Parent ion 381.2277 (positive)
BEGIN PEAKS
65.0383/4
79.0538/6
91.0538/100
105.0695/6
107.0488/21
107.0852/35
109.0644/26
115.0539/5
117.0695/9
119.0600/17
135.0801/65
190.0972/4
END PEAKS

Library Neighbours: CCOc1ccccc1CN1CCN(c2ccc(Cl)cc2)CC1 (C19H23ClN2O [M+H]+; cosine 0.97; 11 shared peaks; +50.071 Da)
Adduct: [M+H]+
Neutral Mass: 380.2212
Formula: C22H28N4O2
Fragments: 135.0801 C9H11O+; 107.0852 C8H11+; 91.0538 C7H7+
Smiles: N(Cc1ccccc1OCC)C1CCN(c2ccc(C(=O)NC3CC3)cn2)C1
Name: N-CYCLOPROPYL-6-(3-{[(2-ETHOXYPHENYL)METHYL]AMINO}PYRROLIDIN-1-YL)PYRIDINE-3-CARBOXAMIDE
Instrument: Orbitrap ID-X
Collision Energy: 60% (normalized)
